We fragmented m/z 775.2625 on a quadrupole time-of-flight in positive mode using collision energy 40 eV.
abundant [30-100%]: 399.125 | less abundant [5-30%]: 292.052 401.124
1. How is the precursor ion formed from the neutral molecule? [2M+Na]+
2. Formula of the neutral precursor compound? C21H20N4OS
3. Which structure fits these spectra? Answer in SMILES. c1(-c2cccs2)nn(-c2ccccc2)cc1C(=O)NCc1ccc(C)n1C
